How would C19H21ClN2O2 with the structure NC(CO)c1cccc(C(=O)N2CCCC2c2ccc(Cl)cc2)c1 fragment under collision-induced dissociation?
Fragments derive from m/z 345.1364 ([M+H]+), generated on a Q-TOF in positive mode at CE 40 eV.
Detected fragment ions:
91.0546 : 14.6 C7H7+
119.0499 : 24.1 C8H7O+
125.0159 : 4.1 C7H6Cl+
129.0708 : 7.7 C10H9+
130.0783 : 14.9 C10H10+
147.0448 : 100.0 C9H7O2+
164.0716 : 3.2 C9H10NO2+
165.0472 : 10.7 C10H10Cl+
